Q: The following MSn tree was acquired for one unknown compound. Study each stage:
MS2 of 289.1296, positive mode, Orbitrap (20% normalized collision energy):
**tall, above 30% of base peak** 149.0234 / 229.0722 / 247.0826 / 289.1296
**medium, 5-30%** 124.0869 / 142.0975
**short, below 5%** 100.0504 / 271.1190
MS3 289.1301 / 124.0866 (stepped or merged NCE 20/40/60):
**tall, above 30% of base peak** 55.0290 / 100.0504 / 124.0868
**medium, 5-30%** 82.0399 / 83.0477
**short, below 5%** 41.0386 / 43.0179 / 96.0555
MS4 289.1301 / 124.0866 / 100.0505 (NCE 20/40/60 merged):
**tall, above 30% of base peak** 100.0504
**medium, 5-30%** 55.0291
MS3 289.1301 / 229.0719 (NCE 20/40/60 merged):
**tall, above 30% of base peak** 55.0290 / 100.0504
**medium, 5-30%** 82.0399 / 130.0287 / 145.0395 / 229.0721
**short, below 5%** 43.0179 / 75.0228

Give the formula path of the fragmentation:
C14H17N4O3+, minus C8H7NO3 gives C6H10N3+
C14H17N4O3+, minus C3H8O gives C11H9N4O2+
adduct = [M+H]+
formula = C14H16N4O3
smiles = C(C)(C)n1ncnc1CNC(=O)c1cccc(C(=O)O)c1
